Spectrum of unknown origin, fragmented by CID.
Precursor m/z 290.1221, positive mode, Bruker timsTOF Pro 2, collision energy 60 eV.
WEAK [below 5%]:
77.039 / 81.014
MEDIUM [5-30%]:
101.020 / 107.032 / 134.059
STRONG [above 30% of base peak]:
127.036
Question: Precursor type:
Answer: [M+H]+
Question: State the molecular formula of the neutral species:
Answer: C14H13F2N5
Question: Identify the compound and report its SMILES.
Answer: CN(C)c1ncnc2c1ncn2Cc1cc(F)cc(F)c1
